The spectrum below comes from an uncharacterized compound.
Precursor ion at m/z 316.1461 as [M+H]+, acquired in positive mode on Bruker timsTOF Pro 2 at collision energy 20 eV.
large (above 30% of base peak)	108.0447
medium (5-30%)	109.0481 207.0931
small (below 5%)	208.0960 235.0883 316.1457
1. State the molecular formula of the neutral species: C17H18FN3O2
2. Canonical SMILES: CN(C(=O)c1cccn1C)C1CCN(c2ccccc2F)C1=O
3. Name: N-[1-(2-fluorophenyl)-2-oxopyrrolidin-3-yl]-N,1-dimethyl-1H-pyrrole-2-carboxamide
